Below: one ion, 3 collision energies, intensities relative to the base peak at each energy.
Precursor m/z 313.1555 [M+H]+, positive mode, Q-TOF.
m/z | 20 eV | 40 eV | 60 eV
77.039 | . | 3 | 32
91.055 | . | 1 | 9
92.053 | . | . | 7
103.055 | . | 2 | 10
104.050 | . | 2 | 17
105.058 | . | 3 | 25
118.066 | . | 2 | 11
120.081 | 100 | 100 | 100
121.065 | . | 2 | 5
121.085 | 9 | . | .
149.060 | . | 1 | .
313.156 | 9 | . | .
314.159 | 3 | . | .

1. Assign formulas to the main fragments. 120.081 C8H10N+; 118.066 C8H8N+; 105.058 C7H7N+; 104.050 C7H6N+; 103.055 C8H7+; 77.039 C6H5+
2. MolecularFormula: C18H20N2O3
3. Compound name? methyl 4-({2-[methyl(phenyl)amino]acetamido}methyl)benzoate
4. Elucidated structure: c1ccccc1N(C)CC(=O)NCc1ccc(C(=O)OC)cc1
